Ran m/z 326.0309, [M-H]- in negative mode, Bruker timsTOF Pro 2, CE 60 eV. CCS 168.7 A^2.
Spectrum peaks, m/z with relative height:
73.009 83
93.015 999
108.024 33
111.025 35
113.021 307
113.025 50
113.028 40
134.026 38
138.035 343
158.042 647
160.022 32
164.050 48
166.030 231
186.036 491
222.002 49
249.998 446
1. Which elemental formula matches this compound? C14H11F2NO4S
2. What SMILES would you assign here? O=S(=O)(Nc1ccc2c(c1)OCCO2)c1c(F)cccc1F
3. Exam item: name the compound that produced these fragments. N-(2,3-dihydro-1,4-benzodioxin-6-yl)-2,6-difluorobenzene-1-sulfonamide
